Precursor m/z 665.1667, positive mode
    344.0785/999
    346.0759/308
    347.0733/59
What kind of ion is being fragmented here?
[2M+Na]+
Elemental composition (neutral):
C15H16ClN3O3
Proposed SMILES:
O=C(c1ccn(-c2cccc(Cl)c2)n1)N1CC(O)CC1CO
Instrument:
Bruker timsTOF Pro 2
Which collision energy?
20 eV
CCS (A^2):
246.2
